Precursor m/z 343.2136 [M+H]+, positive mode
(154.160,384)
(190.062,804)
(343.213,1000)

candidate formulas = C19H26N4O2 (+2.2 ppm), C16H30ClF3N2 (+4.0 ppm), C14H32FN2O4P (-6.0 ppm), C14H24F2N8 (-8.4 ppm), C9H30N10S2 (-9.7 ppm); 33 CHNOPSFCl formulas within 10 ppm
formula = C19H26N4O2
smiles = Cn1nc(-c2ccco2)cc1NC(=O)N1CCCC2(CCCCC2)C1
instrument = Bruker timsTOF Pro 2
collision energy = 20 eV
ccs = 189.2
